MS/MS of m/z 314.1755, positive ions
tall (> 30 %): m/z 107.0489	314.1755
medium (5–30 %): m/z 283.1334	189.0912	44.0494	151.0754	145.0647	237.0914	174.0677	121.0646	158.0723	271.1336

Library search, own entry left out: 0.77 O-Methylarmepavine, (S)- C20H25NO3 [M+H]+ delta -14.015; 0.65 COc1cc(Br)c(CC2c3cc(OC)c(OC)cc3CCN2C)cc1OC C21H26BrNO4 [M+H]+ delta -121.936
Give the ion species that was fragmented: [M+H]+
Formula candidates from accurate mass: C12H23N7OS (-0.8 ppm), C10H25FN5O3P (+1.0 ppm), C19H23NO3 (+1.4 ppm), C13H24N5O2P (+4.7 ppm); 14 CHNOPSFCl formulas within 5 ppm
Formula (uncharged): C19H23NO3
Report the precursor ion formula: C19H24NO3+
What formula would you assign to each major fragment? 283.1334 C18H19O3+, 189.0912 C12H13O2+, 107.0489 C7H7O+
Chemical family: Organoheterocyclic compounds > Isoquinolines and derivatives > Benzylisoquinolines
Predicted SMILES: COc1cc2c(cc1OC)C(Cc1ccc(O)cc1)N(C)CC2
Which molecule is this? Armepavine
Organisms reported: Nelumbo nucifera, Berberis integerrima, Berberis turcomanica, Nelumbo lutea and 6 more
Instrument: Orbitrap ID-X
Collision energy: merged NCE 20/30/60
